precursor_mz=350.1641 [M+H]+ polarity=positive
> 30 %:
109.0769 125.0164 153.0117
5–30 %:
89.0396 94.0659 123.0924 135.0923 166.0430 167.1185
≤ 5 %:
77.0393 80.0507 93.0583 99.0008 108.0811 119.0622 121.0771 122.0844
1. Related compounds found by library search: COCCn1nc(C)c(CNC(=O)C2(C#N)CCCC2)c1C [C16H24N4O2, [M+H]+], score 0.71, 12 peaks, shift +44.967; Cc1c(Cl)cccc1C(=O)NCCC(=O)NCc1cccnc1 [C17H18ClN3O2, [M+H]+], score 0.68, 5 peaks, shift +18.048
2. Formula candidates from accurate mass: C16H23N5O2S (-1.2 ppm), C18H24ClN3O2 (+3.2 ppm), C16H28FNO2S2 (+6.5 ppm); 52 CHNOPSFCl formulas within 10 ppm
3. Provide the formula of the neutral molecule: C18H24ClN3O2
4. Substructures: amide, methoxy, benzene ring, pyrazole, aryl chloride
5. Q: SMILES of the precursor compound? n1(CCOC)nc(C)c(CN(C)C(=O)c2ccc(C)cc2Cl)c1C
6. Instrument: Bruker timsTOF Pro 2
7. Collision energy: 60 eV
8. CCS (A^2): 182.6
